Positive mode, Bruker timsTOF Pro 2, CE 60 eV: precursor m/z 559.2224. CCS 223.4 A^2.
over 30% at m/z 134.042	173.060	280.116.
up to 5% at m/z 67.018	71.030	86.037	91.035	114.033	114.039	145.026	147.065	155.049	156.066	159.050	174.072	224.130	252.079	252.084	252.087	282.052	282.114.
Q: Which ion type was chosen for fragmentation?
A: [2M+H]+
Q: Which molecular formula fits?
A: C15H15F2NO2
Q: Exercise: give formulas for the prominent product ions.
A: 134.042 C5H6F2NO+; 91.035 C4H5F2+
Q: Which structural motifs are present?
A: amide, benzene ring, pyrrolidine, furan
Q: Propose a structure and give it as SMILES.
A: CCc1ccc2occ(C(=O)N3CC(F)C(F)C3)c2c1
Q: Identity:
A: (3R,4S)-1-(5-ethyl-1-benzofuran-3-carbonyl)-3,4-difluoropyrrolidine
